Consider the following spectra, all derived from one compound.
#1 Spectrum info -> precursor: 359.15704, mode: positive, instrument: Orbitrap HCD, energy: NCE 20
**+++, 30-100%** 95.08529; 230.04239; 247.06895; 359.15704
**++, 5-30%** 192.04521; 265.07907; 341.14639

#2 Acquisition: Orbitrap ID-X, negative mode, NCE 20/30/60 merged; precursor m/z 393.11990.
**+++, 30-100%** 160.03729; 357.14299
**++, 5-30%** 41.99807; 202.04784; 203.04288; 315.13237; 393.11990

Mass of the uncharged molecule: 358.1498 from 359.15704 as [M+H]+; 358.1505 from 393.11990 as [M+Cl]-.
Q: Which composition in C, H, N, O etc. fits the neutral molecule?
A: C17H21F3N2O3
Q: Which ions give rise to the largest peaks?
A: from the [M+H]+ precursor, 341.14639 C17H20F3N2O2+; 247.06895 C10H10F3N2O2+; 230.04239 C10H7F3NO2+; 192.04521 C10H7FNO2+; 95.08529 C7H11+
Q: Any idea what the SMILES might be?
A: C1CC(NC(=O)c2cc(NC(C)=O)cc(C(F)(F)F)c2)CCC1CO
